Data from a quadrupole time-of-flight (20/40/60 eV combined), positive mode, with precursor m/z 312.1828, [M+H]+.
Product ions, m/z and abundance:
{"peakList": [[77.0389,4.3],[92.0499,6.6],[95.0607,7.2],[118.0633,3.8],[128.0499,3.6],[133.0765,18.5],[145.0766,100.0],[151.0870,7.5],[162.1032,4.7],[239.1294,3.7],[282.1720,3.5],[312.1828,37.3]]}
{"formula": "C17H21N5O", "name": "(2S,3S)-N-[(1-methyl-1H-1,3-benzodiazol-2-yl)methyl]-2-(1-methyl-1H-pyrazol-5-yl)oxolan-3-amine", "smiles": "Cn1nccc1C1OCCC1NCc1nc2ccccc2n1C"}
